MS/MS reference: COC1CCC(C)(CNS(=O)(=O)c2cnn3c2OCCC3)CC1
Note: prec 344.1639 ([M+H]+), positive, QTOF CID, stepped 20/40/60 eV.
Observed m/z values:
109.1014  13 [C8H13+], 139.0508  11, 158.9866  18 [C4H3N2O3S+], 187.0178  100, 189.0144  7, 204.0442  9, 216.0443  26, 312.1381  16 [C14H22N3O3S+]
CCS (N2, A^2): 176.6
